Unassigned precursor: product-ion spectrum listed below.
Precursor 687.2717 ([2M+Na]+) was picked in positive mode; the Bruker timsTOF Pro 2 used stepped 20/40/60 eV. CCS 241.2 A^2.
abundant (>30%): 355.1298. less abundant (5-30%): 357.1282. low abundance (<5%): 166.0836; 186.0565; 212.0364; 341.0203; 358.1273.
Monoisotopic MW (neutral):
332.1406
Best-matching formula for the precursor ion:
C28H48N4NaO10S2+
What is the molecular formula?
C14H24N2O5S
Note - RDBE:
4
What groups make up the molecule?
carboxylic acid; sulfone; urea; piperidine
Best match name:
1-{[(1,1-dioxo-1lambda6-thian-2-yl)methyl]carbamoyl}-5-methylpiperidine-3-carboxylic acid
Can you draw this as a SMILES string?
CC1CC(C(=O)O)CN(C(=O)NCC2CCCCS2(=O)=O)C1
